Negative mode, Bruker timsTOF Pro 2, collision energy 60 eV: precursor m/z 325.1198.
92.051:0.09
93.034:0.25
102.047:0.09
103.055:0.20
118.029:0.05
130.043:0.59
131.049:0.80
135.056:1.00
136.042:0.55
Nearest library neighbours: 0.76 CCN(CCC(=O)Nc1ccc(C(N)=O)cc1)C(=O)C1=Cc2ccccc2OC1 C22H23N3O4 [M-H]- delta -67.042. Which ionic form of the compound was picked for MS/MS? [M-H]-. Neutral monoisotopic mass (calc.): 326.1267. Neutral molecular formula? C18H18N2O4. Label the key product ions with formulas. 136.042 C7H6NO2-; 131.049 C9H7O-; 130.043 C9H6O-; 103.055 C8H7-; 93.034 C6H5O-. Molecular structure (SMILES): NC(=O)c1cccc(OCC(=O)NC2CCc3c(O)cccc32)c1.
